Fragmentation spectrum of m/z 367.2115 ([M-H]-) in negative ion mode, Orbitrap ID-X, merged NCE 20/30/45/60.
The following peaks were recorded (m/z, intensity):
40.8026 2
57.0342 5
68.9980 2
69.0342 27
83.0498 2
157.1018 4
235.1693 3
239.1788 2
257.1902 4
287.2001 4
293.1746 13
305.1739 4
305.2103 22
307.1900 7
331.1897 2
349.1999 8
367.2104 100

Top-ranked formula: C20H32O6. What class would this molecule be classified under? Lipids and lipid-like molecules > Prenol lipids > Diterpenoids. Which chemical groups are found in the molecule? carboxylic acid; alcohol. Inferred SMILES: C=C1CCC2C(C)(CO)C(O)CCC2(C)C1CC=C(C(=O)O)C(O)CO.
